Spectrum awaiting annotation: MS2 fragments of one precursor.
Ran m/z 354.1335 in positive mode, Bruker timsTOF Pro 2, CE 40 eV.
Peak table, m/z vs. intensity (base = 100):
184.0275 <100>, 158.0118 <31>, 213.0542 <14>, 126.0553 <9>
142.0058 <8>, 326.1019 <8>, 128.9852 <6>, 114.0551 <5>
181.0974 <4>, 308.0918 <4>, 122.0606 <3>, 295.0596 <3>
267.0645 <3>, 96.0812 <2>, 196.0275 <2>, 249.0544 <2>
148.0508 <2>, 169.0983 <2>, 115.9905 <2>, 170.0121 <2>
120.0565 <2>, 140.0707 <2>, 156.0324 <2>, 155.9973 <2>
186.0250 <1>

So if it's [M+H]+, the molecule itself is 354.1335 - 1.0073 = 353.1262 Da.
Mass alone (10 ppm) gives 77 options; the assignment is C15H20ClN5O3, error +2.1 ppm, RDBE 8.
Can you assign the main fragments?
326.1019 C13H17ClN5O3+, loss of ethylene (C2H4)
213.0542 C8H10ClN4O+, loss of C7H11NO2
184.0275 C7H7ClN3O+, loss of C8H14N2O2
181.0974 C9H13N2O2+, loss of C6H8ClN3O
158.0118 C5H5ClN3O+, loss of C10H16N2O2
142.0058 C6H5ClNO+, loss of C9H16N4O2
128.9852 C4H2ClN2O+, loss of C11H19N3O2
126.0553 C6H8NO2+, loss of C9H13ClN4O
114.0551 C5H8NO2+, loss of C10H13ClN4O
Rough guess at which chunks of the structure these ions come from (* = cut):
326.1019 *Oc1nc(N2CC(N3CC(C(=O)NC)CC3=O)C2)ncc1Cl
181.0974 *CC(C*)N1CC(C(=O)NC)CC1=O
128.9852 *Oc1nc(*)ncc1Cl
126.0553 *CC(CC(*)=O)C(=O)NC
Verdict: CCOc1nc(N2CC(N3CC(C(=O)NC)CC3=O)C2)ncc1Cl (formula C15H20ClN5O3).
